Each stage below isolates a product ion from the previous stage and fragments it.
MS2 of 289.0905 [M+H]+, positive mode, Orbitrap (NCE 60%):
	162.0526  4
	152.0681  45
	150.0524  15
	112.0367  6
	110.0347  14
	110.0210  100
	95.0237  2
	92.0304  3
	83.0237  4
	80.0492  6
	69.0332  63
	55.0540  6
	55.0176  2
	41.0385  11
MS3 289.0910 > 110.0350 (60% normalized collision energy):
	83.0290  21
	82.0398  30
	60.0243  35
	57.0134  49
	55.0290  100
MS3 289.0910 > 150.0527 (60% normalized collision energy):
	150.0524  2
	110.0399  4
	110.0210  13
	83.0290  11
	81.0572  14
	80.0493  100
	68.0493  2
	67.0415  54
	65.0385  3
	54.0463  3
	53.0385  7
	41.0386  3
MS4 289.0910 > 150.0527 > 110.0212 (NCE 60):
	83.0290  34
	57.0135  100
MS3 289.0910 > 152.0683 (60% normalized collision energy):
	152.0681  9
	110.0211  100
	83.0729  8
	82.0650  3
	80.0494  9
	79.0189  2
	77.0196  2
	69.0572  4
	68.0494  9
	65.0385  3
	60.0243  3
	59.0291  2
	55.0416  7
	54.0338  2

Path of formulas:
C11H12F3N4O2+ -(C7H8F3NO)-> C4H4N3O+
C11H12F3N4O2+ -(C5H5N3O2)-> C6H7F3N+ -(C3H4)-> C3H3F3N+
C11H12F3N4O2+ -(C5H3N3O2)-> C6H9F3N+
Question: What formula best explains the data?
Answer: C11H11F3N4O2
Question: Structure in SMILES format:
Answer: FC(F)(F)CN1CCC(c2nc(-c3cocn3)no2)C1
